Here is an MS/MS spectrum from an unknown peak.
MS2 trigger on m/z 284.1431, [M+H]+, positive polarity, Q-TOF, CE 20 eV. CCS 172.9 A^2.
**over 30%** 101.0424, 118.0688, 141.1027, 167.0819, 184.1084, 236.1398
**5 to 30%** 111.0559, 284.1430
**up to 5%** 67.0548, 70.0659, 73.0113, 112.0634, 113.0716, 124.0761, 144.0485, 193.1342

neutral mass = 283.1354
precursor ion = C13H22N3O2S+
fragments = 236.1398 C12H18N3O2+, 184.1084 C8H14N3O2+, 167.0819 C8H11N2O2+, 141.1027 C7H13N2O+, 118.0688 C5H12NS+, 111.0559 C5H7N2O+, 101.0424 C5H9S+, 70.0659 C4H8N+
neutral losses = CH4S (methanethiol) to 236.1398
formula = C13H21N3O2S
rdbe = 5
groups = urea, thioether
smiles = CSC1(CNC(=O)Nc2cc(C(C)(C)C)on2)CC1
